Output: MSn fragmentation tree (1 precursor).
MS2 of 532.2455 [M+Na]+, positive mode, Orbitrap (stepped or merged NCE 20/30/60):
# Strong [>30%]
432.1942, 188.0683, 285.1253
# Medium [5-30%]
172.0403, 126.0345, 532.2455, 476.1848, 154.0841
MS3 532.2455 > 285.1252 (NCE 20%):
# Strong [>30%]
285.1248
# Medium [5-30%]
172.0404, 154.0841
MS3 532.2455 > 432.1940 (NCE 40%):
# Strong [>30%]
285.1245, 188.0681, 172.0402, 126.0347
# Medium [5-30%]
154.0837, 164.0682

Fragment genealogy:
C25H39N3NaO6S+ -(C3H9NaO2)-> C22H30N3O4S+
Question: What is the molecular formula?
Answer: C25H39N3O6S
Question: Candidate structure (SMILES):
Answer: CSCCC(NC(=O)OC(C)(C)C)C(=O)NC(CC(C)C)C(=O)NC(Cc1ccccc1)C(=O)O
Question: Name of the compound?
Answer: Boc-Met-Leu-Phe-OH
